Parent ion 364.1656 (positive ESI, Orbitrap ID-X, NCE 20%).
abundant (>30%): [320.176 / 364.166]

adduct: [M+H]+
neutral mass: 363.1583
formula: C21H21N3O3
fragments: 320.176 C20H22N3O+
class: Quinoline carboxylic acids
smiles: CNc1ncc(-c2ccc3c(=O)c(C(=O)O)cn(C4CC4)c3c2C)cc1C
name: Ozenoxacin
